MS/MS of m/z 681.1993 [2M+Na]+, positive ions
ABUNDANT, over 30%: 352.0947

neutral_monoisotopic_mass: 329.1045. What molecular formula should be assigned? C13H19N3O5S. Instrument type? Bruker timsTOF Pro 2. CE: stepped 20/40/60 eV. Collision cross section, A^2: 249.3.
